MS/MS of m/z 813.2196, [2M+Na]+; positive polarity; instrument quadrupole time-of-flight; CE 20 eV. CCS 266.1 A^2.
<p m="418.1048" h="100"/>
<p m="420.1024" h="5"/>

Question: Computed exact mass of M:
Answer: 395.1149
Question: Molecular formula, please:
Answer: C20H18ClN5O2
